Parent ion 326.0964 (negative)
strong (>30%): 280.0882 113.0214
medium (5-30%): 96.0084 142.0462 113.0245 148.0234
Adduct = [M+HCOO]-
Neutral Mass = 281.0976
Candidate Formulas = C15H17ClFNO (-0.3 ppm), C16H15N3S (-1.7 ppm), C13H13F2N3O2 (+2.2 ppm), C18H16ClN (+3.8 ppm), C10H17F2N3O2S (-9.8 ppm); 22 CHNOPSFCl formulas within 10 ppm
Formula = C13H13F2N3O2
Neutral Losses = CH2O2 (formic acid from the adduct) to 280.0882
Smiles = Cc1cc(CNC(=O)NCc2cc(F)ccc2F)on1
Name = 1-[(2,5-difluorophenyl)methyl]-3-[(3-methyl-1,2-oxazol-5-yl)methyl]urea
Instrument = Bruker timsTOF Pro 2
Collision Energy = stepped 20/40 eV
Ccs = 174.5
